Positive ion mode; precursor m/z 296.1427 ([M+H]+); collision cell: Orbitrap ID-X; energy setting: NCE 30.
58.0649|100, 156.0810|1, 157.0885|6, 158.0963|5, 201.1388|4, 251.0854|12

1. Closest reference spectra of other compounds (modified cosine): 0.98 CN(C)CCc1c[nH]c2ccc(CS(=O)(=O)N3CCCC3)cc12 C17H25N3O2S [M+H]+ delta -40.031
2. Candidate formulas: C14H21N3O2S (-0.1 ppm), C11H22FN3O3S (-4.0 ppm), C9H16F3N7O (-4.8 ppm); 10 CHNOPSFCl formulas within 5 ppm
3. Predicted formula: C14H21N3O2S
4. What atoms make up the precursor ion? C14H22N3O2S+
5. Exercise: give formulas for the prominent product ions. 251.0854 C12H15N2O2S+, 201.1388 C13H17N2+, 158.0963 C11H12N+, 157.0885 C11H11N+, 58.0649 C3H8N+
6. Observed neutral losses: C2H7N (dimethylamine or ethylamine) to 251.0854
7. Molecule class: Tryptamines and derivatives
8. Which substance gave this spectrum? sumatriptan
9. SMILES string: CNS(=O)(=O)Cc1ccc2[nH]cc(CCN(C)C)c2c1
